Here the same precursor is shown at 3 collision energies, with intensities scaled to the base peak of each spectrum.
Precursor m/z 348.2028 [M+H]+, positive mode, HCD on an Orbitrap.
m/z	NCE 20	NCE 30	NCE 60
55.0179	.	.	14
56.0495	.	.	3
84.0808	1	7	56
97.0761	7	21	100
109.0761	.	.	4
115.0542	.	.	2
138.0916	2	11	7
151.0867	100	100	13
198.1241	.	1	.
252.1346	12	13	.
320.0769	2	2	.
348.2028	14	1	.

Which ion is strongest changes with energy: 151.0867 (C8H11N2O+) at the low end, 97.0761 (C5H9N2+) at the high end.
Can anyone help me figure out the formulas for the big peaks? 252.1346 C12H18N3O3+; 151.0867 C8H11N2O+; 138.0916 C8H12NO+; 97.0761 C5H9N2+; 84.0808 C5H10N+; 55.0179 C3H3O+. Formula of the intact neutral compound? C17H25N5O3. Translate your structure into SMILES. C1C(OCc2nc(C)no2)CCCN1C(=O)CCn1nc(C)cc1C. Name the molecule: 3-(3,5-DIMETHYL-1H-PYRAZOL-1-YL)-1-{3-[(3-METHYL-1,2,4-OXADIAZOL-5-YL)METHOXY]PIPERIDIN-1-YL}PROPAN-1-ONE.
